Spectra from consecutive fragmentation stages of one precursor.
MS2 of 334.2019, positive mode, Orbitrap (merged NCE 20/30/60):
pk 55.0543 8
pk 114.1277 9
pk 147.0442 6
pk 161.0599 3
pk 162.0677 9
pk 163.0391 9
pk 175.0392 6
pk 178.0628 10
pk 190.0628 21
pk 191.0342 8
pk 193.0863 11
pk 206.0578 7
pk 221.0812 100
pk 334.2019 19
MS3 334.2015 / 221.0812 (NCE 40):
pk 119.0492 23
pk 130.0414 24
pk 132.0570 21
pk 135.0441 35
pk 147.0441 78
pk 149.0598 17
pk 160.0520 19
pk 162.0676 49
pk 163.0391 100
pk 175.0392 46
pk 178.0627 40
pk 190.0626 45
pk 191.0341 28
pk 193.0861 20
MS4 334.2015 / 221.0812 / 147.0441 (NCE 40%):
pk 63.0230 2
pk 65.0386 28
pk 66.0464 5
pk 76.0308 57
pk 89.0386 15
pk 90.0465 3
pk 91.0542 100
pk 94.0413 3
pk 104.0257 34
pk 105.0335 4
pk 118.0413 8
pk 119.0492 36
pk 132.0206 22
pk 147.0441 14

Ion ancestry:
C19H28NO4+, minus C7H15N gives C12H13O4+, minus C3H6O2 gives C9H7O2+
{"adduct": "[M+H]+", "formula": "C19H27NO4", "smiles": "COc1cc(C=CC(=O)N2CCCCCCC2)cc(OC)c1OC", "name": "Cinoctramide"}
